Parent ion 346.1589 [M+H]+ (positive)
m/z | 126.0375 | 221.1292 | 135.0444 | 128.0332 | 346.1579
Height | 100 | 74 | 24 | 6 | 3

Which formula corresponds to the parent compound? C18H23N3O2S. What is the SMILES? COc1ccccc1C(=O)N1CCN(Cc2sc(C)nc2C)CC1. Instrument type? Bruker timsTOF Pro 2. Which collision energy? 20 eV. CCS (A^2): 183.4.
